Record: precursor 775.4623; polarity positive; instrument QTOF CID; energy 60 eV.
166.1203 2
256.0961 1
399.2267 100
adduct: [2M+Na]+
formula: C21H32N2O4
smiles: COC1(C)CCCN(C(=O)NCC(C)(C)c2ccc3c(c2)OCCO3)CC1
name: N-[2-(2,3-dihydro-1,4-benzodioxin-6-yl)-2-methylpropyl]-4-methoxy-4-methylazepane-1-carboxamide
